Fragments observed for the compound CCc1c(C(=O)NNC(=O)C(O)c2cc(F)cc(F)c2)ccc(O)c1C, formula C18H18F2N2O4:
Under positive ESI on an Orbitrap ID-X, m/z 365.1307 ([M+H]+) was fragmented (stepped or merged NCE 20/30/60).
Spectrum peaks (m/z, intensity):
dominant, >30%: 163.0753 [C10H11O2+]
intermediate, 5-30%: 91.0539 [C7H7+],115.0540 [C9H7+],117.0696 [C9H9+],121.0646 [C8H9O+],135.0802 [C9H11O+],145.0647 [C10H9O+]
minor, <5%: 55.0176
